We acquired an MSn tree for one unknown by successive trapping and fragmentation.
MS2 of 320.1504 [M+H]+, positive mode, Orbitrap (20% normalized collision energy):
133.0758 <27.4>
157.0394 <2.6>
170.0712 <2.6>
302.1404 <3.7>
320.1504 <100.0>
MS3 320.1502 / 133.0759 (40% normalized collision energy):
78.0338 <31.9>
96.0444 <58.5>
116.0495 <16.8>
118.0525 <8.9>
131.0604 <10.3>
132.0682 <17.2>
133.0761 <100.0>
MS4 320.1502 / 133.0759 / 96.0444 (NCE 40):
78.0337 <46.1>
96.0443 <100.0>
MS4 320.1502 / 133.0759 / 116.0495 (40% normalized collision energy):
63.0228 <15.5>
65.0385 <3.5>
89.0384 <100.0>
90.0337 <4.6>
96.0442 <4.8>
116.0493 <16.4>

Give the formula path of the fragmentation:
C18H18N5O+, minus C10H9N3O gives C8H9N2+, minus H3N gives C8H6N+
{"formula": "C18H17N5O", "smiles": "CN(C(=O)c1ccc2nccnc2c1)C1CN(c2ccccn2)C1"}
